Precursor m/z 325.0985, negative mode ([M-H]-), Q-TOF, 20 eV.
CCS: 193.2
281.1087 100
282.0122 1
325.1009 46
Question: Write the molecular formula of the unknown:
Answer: C18H15FN2O3
Question: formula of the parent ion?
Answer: C18H14FN2O3-
Question: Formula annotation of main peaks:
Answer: 281.1087 C17H14FN2O-
Question: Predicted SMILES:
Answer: O=C(O)c1ccc(C(=O)N2CC=C(c3ccc(F)cc3)CC2)cn1
Question: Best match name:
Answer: 5-[4-(4-fluorophenyl)-1,2,3,6-tetrahydropyridine-1-carbonyl]pyridine-2-carboxylic acid
